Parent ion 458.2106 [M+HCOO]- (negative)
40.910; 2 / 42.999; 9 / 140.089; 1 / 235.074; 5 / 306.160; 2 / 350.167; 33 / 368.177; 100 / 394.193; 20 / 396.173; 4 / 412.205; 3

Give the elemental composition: C21H28BN3O5
What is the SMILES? CC(C)CC(NC(=O)C(NC(=O)c1cccc(-c2ccccc2)n1)C(C)O)B(O)O
Annotated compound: Delanzomib
Instrument: Orbitrap ID-X, MSn scans merged into one pseudo-MS2
Energy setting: merged NCE 15/20/40/60
